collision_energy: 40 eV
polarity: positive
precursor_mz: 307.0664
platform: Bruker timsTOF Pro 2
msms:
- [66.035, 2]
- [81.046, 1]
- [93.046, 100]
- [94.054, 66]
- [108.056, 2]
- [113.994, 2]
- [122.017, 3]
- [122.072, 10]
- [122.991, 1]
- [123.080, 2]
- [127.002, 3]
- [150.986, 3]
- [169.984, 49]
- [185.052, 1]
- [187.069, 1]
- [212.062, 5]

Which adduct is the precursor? [M+H]+
Formula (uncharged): C13H11FN4O2S
Can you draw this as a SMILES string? CN(Cc1cnccn1)S(=O)(=O)c1cccc(F)c1C#N
